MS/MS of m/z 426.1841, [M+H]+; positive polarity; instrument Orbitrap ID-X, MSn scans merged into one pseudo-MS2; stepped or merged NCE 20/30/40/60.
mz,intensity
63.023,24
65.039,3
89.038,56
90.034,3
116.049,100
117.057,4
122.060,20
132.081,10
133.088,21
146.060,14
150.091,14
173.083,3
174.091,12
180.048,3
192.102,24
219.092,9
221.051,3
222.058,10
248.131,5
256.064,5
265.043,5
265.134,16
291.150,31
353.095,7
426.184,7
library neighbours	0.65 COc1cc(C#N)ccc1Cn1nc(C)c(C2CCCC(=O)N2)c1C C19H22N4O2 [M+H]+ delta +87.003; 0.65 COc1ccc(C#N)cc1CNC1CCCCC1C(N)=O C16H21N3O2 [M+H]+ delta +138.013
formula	C23H27N3O3S
fragments	133.088 C9H11N+; 116.049 C8H6N+; 89.038 C7H5+
smiles	CC(=O)N1CCCc2ccc(S(=O)(=O)N(Cc3ccc(C#N)cc3)CC(C)C)cc21
